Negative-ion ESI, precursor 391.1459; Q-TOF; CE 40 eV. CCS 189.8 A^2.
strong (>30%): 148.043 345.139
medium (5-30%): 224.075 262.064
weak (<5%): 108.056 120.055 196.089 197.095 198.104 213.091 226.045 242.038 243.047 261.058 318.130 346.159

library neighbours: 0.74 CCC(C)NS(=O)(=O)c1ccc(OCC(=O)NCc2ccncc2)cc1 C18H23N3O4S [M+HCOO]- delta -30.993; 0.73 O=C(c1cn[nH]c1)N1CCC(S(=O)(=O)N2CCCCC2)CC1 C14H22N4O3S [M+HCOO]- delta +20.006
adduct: [M+HCOO]-
neutral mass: 346.1463
formula: C17H22N4O2S
fragments: 345.139 C17H21N4O2S-, 224.075 C11H14NO2S-, 148.043 C5H10NO2S-
smiles: c1(C)cncc(NCc2cccc(S(=O)(=O)N3CCCCC3)c2)n1
